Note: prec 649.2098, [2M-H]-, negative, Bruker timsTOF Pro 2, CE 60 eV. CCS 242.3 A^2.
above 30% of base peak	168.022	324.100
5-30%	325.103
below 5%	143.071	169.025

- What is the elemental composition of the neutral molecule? C16H20ClNO4
- Label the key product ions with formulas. 324.100 C16H19ClNO4-, 168.022 C8H7ClNO-
- Functional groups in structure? carboxylic acid, amide, benzene ring, aryl chloride
- Report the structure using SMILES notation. Cc1cc(C(=O)NCC(C(=O)O)C2CCOCC2)ccc1Cl
- What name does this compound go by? 3-[(4-chloro-3-methylphenyl)formamido]-2-(oxan-4-yl)propanoic acid
